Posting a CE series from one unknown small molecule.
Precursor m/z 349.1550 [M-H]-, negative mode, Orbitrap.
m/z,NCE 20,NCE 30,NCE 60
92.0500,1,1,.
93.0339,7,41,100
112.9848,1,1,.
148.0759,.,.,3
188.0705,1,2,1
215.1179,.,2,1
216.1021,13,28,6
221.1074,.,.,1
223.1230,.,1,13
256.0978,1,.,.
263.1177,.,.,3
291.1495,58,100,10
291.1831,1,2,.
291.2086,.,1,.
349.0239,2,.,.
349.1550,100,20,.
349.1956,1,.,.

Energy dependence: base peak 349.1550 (C21H21N2O3-) at low CE -> 93.0339 (C6H5O-) at high CE.
Main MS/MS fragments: 291.1495 C19H19N2O-; 223.1230 C15H15N2-; 93.0339 C6H5O-. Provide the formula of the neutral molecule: C21H22N2O3. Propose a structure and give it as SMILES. O=C(COc1ccccc1)Nc1ccc2c(c1)N(C(=O)C1CC1)CCC2.
